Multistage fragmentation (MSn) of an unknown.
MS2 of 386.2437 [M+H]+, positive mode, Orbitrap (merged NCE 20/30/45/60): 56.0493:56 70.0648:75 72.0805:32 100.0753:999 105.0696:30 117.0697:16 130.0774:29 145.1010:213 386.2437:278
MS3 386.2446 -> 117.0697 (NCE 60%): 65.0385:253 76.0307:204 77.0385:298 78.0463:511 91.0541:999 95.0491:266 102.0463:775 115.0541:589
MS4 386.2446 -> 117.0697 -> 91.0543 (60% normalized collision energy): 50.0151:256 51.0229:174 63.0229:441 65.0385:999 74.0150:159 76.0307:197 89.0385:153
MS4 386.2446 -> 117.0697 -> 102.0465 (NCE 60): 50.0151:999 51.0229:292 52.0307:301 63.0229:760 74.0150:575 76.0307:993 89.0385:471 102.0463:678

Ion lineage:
C22H32N3O3+ -(C13H23N3O3)-> C9H9+ -(C2H2)-> C7H7+
C22H32N3O3+ -(C13H23N3O3)-> C9H9+ -(CH3)-> C8H6+
Q: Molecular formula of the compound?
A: C22H31N3O3
Q: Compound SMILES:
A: Cc1cc(C)cc(C2(C(=O)N3CCN(C(=O)CN4CCOCC4)CC3)CC2)c1
